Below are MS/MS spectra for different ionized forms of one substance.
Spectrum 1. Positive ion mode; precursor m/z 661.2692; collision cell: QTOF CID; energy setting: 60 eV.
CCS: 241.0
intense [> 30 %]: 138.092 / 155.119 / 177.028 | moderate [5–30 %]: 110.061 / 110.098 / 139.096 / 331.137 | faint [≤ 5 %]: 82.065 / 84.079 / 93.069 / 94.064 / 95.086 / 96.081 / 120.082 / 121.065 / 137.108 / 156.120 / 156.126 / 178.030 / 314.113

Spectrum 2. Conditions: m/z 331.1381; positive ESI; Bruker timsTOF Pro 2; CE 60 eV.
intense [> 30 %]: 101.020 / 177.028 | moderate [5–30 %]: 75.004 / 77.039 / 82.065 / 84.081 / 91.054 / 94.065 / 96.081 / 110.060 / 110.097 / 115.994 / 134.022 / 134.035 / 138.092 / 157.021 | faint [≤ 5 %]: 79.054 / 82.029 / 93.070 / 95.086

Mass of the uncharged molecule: 330.1310 from 661.2692 as [2M+H]+, 330.1308 from 331.1381 as [M+H]+.
{"formula": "C14H17F3N4O2", "fragments": "from the [2M+H]+ precursor, 331.137 C14H18F3N4O2+, 155.119 C8H15N2O+, 138.092 C8H12NO+, 110.098 C7H12N+, 95.086 C7H11+", "smiles": "Cc1[nH]nc(C(F)(F)F)c1C(=O)NC1CCC(=O)NC12CCC2", "name": "5-methyl-N-{6-oxo-5-azaspiro[3.5]nonan-9-yl}-3-(trifluoromethyl)-1H-pyrazole-4-carboxamide"}
